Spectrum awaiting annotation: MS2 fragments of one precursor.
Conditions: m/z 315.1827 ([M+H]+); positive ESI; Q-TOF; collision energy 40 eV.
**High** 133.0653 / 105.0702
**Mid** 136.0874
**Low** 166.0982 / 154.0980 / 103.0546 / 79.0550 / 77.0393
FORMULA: C17H22N4O2
SMILES: Cc1ccc(C(=O)NCC2CCOC2c2nnc(C)[nH]2)c(C)c1
